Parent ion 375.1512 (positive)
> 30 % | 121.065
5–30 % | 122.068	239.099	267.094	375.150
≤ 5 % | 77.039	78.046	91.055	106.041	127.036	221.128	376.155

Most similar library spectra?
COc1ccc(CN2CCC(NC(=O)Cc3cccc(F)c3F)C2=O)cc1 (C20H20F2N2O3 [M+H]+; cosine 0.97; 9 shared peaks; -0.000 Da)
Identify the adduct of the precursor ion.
[M+H]+
Which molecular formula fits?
C20H20F2N2O3
Fingerprint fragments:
121.065 = methoxybenzyl; 91.055 = benzyl/tropylium; 77.039 = phenyl
Predicted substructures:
amide; lactam; methoxy; benzene ring; aryl fluoride
Proposed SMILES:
COc1ccc(CN2CCC(NC(=O)Cc3cc(F)ccc3F)C2=O)cc1
MS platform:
Bruker timsTOF Pro 2
Collision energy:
20/40/60 eV combined
Collision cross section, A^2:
189.2
